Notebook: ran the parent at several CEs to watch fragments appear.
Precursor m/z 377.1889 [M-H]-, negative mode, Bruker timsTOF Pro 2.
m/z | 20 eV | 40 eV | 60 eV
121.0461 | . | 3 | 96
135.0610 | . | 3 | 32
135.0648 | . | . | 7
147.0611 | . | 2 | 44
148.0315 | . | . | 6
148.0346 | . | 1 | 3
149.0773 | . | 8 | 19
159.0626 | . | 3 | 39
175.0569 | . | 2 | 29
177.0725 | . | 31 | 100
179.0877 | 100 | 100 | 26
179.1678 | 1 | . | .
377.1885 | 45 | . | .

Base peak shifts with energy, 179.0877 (C11H12FO-) first, then 177.0725 (C11H10FO-) at the top of the ramp.
{"formula": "C20H27FN2O4", "smiles": "N1(C(=O)OCC)CCC(NC(=O)C2(c3cccc(F)c3)CCOCC2)CC1"}
